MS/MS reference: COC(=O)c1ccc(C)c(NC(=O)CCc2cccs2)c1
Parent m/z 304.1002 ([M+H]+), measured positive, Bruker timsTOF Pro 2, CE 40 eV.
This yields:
[97.011,1.00] C5H5S+
[99.007,0.05]
[106.065,0.10] C7H8N+
[107.073,0.08] C7H9N+
[111.027,0.07] C6H7S+
[134.060,0.13] C8H8NO+
[166.082,0.09]
[167.084,0.08]
[168.082,0.17]
[182.097,0.07]
[183.105,0.16]
[272.075,0.12] C15H14NO2S+
